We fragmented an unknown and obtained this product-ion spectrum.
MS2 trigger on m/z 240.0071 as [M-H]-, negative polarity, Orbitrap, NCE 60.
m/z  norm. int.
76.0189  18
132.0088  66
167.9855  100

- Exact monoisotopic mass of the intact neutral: 241.0142
- m/z 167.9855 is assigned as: C7H3ClNO2-
- Single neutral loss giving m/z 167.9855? C3H4O2
- Molecular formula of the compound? C10H8ClNO4
- Molecular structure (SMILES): O=C(O)CCn1c(=O)oc2cc(Cl)ccc21
